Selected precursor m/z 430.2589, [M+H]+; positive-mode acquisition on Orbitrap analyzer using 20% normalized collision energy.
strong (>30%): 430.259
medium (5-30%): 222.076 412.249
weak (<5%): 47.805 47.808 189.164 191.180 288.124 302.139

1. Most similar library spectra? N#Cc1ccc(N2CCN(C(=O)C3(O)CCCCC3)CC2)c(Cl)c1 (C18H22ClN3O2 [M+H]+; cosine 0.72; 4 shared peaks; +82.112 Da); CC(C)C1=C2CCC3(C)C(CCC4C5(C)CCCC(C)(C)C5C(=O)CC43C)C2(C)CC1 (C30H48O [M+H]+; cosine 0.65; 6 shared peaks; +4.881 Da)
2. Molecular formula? C25H35NO5
3. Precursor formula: C25H36NO5+
4. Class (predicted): Isoindoles and derivatives / Isoindolines
5. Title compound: Stachybotramide
6. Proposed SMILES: CC1CCC2C(C)(C)C(O)CCC2(C)C12Cc1c(O)cc3c(c1O2)CN(CCO)C3=O
